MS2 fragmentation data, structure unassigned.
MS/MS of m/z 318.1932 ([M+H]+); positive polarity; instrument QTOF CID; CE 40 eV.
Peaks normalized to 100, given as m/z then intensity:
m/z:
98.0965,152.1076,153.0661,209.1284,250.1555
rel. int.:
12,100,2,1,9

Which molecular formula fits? C16H23N5O2. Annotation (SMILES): Cc1noc(CCCC(=O)N2CCCCC2Cn2cccn2)n1.
